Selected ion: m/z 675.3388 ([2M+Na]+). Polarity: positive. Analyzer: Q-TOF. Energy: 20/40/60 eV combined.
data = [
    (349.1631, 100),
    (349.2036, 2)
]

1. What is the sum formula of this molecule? C18H22N4O2
2. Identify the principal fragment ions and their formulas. 349.1631 C18H22N4NaO2+
